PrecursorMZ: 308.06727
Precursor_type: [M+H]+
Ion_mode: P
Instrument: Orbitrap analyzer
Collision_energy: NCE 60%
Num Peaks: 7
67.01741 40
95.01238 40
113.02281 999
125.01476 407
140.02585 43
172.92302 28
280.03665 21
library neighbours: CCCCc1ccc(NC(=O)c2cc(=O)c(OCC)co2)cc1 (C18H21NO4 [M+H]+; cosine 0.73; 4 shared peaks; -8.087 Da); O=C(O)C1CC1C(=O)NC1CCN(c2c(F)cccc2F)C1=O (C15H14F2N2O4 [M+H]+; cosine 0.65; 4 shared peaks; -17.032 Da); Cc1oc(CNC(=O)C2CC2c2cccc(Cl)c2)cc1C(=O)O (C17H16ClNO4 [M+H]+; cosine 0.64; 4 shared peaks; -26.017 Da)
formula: C15H14ClNO4
fragments: 140.02585 C7H7ClN+; 125.01476 C7H6Cl+; 113.02281 C5H5O3+; 95.01238 C5H3O2+; 67.01741 C4H3O+
rdbe: 9
smiles: CCOc1coc(C(=O)NCc2ccccc2Cl)cc1=O
